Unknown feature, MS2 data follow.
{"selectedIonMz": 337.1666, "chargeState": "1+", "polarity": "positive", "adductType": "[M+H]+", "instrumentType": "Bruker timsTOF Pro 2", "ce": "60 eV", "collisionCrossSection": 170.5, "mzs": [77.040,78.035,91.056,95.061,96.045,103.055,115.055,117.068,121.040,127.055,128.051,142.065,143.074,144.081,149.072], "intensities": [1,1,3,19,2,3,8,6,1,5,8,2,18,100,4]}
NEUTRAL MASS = 336.1586
PRECURSOR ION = C19H21N4O2+
FRAGMENTS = 149.072 C8H9N2O+, 144.081 C10H10N+, 143.074 C10H9N+, 128.051 C9H6N+, 127.055 C10H7+, 115.055 C9H7+, 95.061 C5H7N2+
FORMULA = C19H20N4O2
RDBE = 12
GROUPS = amide, benzene ring, pyridine, indole
SMILES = Cc1cn(CC(=O)NCCC(=O)Nc2cccnc2)c2ccccc12
NAME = 3-[2-(3-methyl-1H-indol-1-yl)acetamido]-N-(pyridin-3-yl)propanamide
